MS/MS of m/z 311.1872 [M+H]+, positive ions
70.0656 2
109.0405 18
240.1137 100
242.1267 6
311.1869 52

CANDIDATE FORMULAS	C18H22N4O (+1.8 ppm), C18H30S2 (+3.3 ppm), C15H26N4OS (-9.1 ppm), C11H27N4O4P (+9.5 ppm); 24 CHNOPSFCl formulas within 10 ppm
FORMULA	C18H22N4O
FRAGMENTS	240.1137 C14H14N3O+; 109.0405 C5H5N2O+
SMILES	c12cccc(CN3CCCC3)c1CCN2C(=O)c1cnn(C)c1
INSTRUMENT	Bruker timsTOF Pro 2
COLLISION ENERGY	20 eV
CCS	183.1
